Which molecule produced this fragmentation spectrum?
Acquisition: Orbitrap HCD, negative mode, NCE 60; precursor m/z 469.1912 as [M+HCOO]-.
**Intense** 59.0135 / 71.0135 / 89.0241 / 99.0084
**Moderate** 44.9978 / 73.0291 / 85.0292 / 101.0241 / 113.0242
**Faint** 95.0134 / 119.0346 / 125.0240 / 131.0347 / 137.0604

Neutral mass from [M+HCOO]-: 469.1912 - 44.9982 = 424.1930 Da.
Searched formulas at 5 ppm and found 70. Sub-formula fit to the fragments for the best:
C15H24N10O5 -0.3 ppm, 100%
C24H34Cl2O2 -1.4 ppm, 100%
C22H32O6S +2.4 ppm, 100%
C18H32O11 -3.5 ppm, 100%
Coverage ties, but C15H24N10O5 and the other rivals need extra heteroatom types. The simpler C18H32O11 is right (-3.5 ppm; RDBE 3).
Main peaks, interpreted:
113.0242 C5H5O3-, loss of C14H28O10; hexuronic-acid or hexose ring fragment
101.0241 C4H5O3-, loss of C15H28O10
99.0084 C4H3O3-, loss of C15H30O10
89.0241 C3H5O3-, loss of C16H28O10
73.0291 C3H5O2-, loss of C16H28O11
71.0135 C3H3O2-, loss of C16H30O11
59.0135 C2H3O2-, loss of C17H30O11; acetate or sugar cross-ring ion
Give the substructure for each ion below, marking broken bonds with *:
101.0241 *C1OCC(*)(O)C1O
99.0084 *C1OCC(*)(O)C1O
73.0291 *CC(*)(O)CO
71.0135 *CC(*)(O)CO
The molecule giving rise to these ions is C1(OCC=C(C)C(C)(C)O)OC(COC2OCC(O)(CO)C2O)C(O)C(O)C1O (C18H32O11).
Positional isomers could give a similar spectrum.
